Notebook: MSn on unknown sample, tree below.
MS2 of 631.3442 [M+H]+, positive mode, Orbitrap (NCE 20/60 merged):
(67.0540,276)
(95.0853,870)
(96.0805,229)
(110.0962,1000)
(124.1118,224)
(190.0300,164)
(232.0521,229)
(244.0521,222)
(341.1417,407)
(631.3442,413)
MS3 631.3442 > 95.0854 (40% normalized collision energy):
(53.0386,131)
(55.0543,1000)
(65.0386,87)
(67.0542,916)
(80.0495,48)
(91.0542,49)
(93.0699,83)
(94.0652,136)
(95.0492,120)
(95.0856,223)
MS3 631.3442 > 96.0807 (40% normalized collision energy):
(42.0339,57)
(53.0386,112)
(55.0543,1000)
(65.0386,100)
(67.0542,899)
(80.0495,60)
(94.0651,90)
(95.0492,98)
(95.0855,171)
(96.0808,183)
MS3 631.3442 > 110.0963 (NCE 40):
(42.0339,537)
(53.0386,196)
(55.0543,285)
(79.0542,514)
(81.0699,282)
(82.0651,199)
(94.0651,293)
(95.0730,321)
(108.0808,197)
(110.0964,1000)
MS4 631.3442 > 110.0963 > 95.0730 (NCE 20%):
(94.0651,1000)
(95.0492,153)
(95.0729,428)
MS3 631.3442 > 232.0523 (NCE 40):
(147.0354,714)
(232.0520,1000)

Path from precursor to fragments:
C32H48FN6O4S+ -(C25H37FN6O4S)-> C7H11+
C32H48FN6O4S+ -(C26H38FN5O4S)-> C6H10N+
C32H48FN6O4S+ -(C25H36FN5O4S)-> C7H12N+ -(CH3)-> C6H9N+
C32H48FN6O4S+ -(C21H41N3O2S)-> C11H7FN3O2+
Write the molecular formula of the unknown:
C32H47FN6O4S
Compound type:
Organooxygen compounds / Ethers
Annotated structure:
CC(C)N(C(=O)c1cc(F)ccc1Oc1cncnc1N1CC2(CCN(CC3CCC(NS(C)(=O)=O)CC3)CC2)C1)C(C)C
